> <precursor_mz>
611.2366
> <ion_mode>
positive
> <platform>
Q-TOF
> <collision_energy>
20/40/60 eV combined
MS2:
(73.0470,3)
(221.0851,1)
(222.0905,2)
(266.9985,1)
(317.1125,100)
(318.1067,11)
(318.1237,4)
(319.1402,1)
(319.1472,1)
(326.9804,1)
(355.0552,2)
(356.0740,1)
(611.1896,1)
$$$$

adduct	[2M+Na]+
formula	C15H14N6O
precursor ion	C30H28N12NaO2+
smiles	Cc1cccc(C(=O)Nc2cccc(-n3nnnc3C)c2)n1
